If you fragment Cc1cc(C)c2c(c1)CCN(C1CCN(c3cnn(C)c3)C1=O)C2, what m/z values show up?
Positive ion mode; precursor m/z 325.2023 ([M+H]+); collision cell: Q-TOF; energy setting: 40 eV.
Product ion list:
"peak_mz","Rel. Int."
"95.0612","3"
"105.0709","4"
"108.0563","6"
"110.0722","31"
"122.0721","5"
"129.0708","5"
"133.1020","24"
"136.0519","7"
"136.0876","6"
"144.0941","15"
"145.1003","9"
"146.0989","6"
"147.1177","8"
"160.1132","5"
"161.1207","15"
"164.0824","100"
"165.1145","10"
"171.1174","4"
"188.1440","29"
"193.1094","27"
